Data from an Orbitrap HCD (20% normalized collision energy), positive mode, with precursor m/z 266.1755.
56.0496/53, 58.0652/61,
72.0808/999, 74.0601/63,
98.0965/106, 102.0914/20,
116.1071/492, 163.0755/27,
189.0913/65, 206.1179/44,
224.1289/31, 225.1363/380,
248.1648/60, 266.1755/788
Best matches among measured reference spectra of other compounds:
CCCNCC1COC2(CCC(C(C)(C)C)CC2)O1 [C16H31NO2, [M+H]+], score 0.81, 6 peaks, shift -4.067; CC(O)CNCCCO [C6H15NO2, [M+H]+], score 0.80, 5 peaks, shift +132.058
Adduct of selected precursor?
[M+H]+
Possible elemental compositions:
C8H23N7OS (-1.0 ppm), C15H23NO3 (+1.6 ppm), C12H24FNO4 (-2.7 ppm), C10H24ClN5O (+4.8 ppm); 5 CHNOPSFCl formulas within 5 ppm
So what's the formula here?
C15H23NO3
What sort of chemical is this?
Benzenoids > Phenol ethers
Proposed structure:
C=CCOc1ccccc1OCC(O)CNC(C)C
What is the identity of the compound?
oxprenolol
